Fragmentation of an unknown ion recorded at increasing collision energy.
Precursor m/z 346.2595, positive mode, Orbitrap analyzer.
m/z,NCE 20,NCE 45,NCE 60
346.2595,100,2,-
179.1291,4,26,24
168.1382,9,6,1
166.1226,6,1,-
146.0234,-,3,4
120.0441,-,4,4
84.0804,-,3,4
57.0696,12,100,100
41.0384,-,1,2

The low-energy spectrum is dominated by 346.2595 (C19H32N5O+), the high-energy spectrum by 57.0696 (C4H9+).
What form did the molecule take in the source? [M+H]+. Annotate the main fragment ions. 179.1291 C9H15N4+, 57.0696 C4H9+. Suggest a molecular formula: C19H31N5O. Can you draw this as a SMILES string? CN(C)c1cc(N(C2CC2)C2CCN(C(=O)C(C)(C)C)CC2)ncn1.
